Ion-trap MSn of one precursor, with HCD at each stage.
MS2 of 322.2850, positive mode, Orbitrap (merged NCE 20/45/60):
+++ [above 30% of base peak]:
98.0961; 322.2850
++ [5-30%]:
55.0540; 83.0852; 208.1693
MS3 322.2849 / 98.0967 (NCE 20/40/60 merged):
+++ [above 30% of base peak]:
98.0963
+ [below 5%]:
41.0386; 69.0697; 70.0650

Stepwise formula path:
C19H36N3O+, minus C13H24N2O gives C6H12N+
In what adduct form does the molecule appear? [M+H]+. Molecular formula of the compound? C19H35N3O. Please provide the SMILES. CC1CN(C)CCN1CC1CCN(C(=O)CC2CCCC2)CC1.
